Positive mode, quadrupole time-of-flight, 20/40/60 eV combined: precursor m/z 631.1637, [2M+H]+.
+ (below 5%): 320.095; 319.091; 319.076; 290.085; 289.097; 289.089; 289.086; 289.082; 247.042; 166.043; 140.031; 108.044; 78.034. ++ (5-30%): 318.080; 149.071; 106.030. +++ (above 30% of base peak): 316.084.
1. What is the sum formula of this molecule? C16H14ClN3O2
2. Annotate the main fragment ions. 316.084 C16H15ClN3O2+; 149.071 C8H9N2O+; 106.030 C6H4NO+
3. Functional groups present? amide, lactam, benzene ring, pyridine, piperazine, aryl chloride
4. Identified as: 3-(2-chlorophenyl)-4-(pyridine-3-carbonyl)piperazin-2-one
5. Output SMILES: O=C1NCCN(C(=O)c2cccnc2)C1c1ccccc1Cl
